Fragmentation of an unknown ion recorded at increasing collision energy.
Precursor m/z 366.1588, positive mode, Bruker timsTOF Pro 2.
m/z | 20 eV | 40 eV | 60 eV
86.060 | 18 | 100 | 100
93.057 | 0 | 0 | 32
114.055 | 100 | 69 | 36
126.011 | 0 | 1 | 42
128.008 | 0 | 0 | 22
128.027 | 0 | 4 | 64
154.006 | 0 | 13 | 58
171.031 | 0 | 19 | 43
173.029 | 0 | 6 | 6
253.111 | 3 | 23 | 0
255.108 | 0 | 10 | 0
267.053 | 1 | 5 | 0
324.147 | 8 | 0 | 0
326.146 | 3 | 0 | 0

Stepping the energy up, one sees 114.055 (C5H8NO2+) lose its lead to 86.060 (C4H8NO+).
1. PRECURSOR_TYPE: [M+H]+
2. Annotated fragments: 253.111 C13H18ClN2O+; 128.027 C6H7ClN+; 126.011 C6H5ClN+; 114.055 C5H8NO2+; 93.057 C6H7N+; 86.060 C4H8NO+
3. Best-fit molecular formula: C18H24ClN3O3
4. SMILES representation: CC(=O)N(C)CC(=O)Nc1ccc(Cl)c(C(=O)NC2CCCCC2)c1
